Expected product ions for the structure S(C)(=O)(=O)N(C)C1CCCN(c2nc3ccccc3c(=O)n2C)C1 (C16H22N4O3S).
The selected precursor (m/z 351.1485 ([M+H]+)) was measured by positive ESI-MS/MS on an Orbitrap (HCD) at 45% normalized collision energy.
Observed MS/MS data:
ProductMz, Intensity, Ion
79.021, 202, 
82.065, 71, C5H8N+
97.088, 77, C6H11N+
159.055, 296, 
188.081, 558, C10H10N3O+
214.097, 431, C12H12N3O+
242.128, 1000, C14H16N3O+
